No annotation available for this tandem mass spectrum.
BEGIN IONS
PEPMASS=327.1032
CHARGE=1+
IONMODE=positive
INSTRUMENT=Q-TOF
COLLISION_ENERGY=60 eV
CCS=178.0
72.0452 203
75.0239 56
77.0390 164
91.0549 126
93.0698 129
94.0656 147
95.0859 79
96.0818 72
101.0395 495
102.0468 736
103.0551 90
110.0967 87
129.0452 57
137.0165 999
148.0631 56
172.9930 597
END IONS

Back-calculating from [M+H]+, 327.1032 - 1.0073 yields a neutral mass of 326.0959 Da.
Accurate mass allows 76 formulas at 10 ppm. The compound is C16H20Cl2N2O (+2.0 ppm, 7 rings plus double bonds).
Breaking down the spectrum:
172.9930 C8H7Cl2+, loss of C8H14N2O
137.0165 C8H6Cl+, loss of C8H15ClN2O
102.0468 C8H6+, loss of C8H15Cl2N2O
101.0395 C8H5+, loss of C8H16Cl2N2O
72.0452 C3H6NO+, loss of C13H15Cl2N
Bond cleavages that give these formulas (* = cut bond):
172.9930 *C(C)c1cccc(Cl)c1Cl
72.0452 *C(=O)NC(*)C
We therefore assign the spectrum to CC(NC(=O)C1C2CCC(C2)C1N)c1cccc(Cl)c1Cl, a compound of formula C16H20Cl2N2O.
The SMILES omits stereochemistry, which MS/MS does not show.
